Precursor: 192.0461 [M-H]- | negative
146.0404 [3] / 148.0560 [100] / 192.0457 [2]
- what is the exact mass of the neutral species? 193.0539
- Give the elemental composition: C10H8FNO2
- Main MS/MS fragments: 148.0560 C9H7FN-; 146.0404 C9H5FN-
- What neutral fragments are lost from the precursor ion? CO2 (carbon dioxide) to 148.0560, CH2O2 (formic acid (or H2O + CO)) to 146.0404
- Which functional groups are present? carboxylic acid; benzene ring; indole; aryl fluoride
- What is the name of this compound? 6-Fluoroindole-3-acetic acid
- Propose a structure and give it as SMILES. O=C(O)Cc1c[nH]c2cc(F)ccc12
- Instrument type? Orbitrap ID-X
- Collision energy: NCE 15
